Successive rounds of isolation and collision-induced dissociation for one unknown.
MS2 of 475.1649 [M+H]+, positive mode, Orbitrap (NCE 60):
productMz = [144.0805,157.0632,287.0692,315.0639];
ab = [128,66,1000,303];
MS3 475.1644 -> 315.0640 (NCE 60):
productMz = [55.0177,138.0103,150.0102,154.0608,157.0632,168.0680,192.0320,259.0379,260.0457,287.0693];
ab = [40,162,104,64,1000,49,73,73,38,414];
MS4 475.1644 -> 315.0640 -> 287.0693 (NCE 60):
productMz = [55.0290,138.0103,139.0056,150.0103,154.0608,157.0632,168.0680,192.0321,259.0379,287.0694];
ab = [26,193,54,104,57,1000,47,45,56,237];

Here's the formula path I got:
C25H24ClN6O2+ -(C10H12N2)-> C15H12ClN4O2+ -(CO)-> C14H12ClN4O+
formula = C25H23ClN6O2
smiles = O=C(CCCc1nnc2c(=O)n(-c3ccc(Cl)cc3)ccn12)NCCc1c[nH]c2ccccc12
name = 4-[7-(4-CHLOROPHENYL)-8-OXO-7H,8H-[1,2,4]TRIAZOLO[4,3-A]PYRAZIN-3-YL]-N-[2-(1H-INDOL-3-YL)ETHYL]BUTANAMIDE
